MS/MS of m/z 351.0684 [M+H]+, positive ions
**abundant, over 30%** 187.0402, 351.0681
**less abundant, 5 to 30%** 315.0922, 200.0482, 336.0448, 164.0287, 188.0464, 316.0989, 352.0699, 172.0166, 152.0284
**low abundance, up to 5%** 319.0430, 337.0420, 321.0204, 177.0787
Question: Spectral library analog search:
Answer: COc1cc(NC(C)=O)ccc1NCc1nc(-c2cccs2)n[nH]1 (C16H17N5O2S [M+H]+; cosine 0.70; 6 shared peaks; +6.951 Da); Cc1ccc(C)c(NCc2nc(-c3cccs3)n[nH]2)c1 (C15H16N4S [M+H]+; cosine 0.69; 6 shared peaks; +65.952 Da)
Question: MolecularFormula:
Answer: C15H15ClN4O2S
Question: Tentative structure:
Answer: c1(-c2n[nH]c(CNc3cc(OC)c(Cl)cc3OC)n2)cccs1
Question: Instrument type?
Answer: Bruker timsTOF Pro 2
Question: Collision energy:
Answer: 20 eV
Question: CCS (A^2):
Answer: 182.7
